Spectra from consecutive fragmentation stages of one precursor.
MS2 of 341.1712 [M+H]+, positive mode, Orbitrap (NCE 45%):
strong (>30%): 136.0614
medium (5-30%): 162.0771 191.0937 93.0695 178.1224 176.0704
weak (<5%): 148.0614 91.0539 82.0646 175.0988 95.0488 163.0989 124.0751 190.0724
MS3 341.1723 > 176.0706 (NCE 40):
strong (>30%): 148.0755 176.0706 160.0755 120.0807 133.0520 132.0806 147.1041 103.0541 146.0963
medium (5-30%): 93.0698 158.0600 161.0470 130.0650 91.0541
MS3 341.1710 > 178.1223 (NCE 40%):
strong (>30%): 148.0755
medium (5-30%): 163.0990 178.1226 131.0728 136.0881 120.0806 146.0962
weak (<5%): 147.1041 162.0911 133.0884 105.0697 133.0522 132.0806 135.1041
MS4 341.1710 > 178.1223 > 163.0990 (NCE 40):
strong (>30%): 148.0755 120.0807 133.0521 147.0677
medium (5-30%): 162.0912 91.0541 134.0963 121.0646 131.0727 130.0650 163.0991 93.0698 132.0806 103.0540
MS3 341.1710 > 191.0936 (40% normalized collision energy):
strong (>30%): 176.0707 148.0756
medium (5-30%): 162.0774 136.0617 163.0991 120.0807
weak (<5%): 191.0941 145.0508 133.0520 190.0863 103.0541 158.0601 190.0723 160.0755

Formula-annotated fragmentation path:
C17H21N6O2+ -(C7H11N5)-> C10H10NO2+
C17H21N6O2+ -(C6H5N5O)-> C11H16NO+ -(CH3)-> C10H13NO+
Formula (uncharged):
C17H20N6O2
Proposed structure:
COc1c(C)ccc(NC(=O)C(C)n2cnc3c(N)ncnc32)c1C
